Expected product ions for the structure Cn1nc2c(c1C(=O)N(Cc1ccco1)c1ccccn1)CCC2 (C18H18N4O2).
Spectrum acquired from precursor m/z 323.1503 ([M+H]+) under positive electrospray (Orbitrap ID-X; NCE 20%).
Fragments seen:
MINOR (≤ 5 %): 201.0658 [C11H9N2O2+]
INTERMEDIATE (5–30 %): 121.0395 [C6H5N2O+],241.1085 [C13H13N4O+],149.0708 [C8H9N2O+],123.0916 [C7H11N2+]
DOMINANT (> 30 %): 81.0333 [C5H5O+],323.1501 [C18H19N4O2+],203.1178
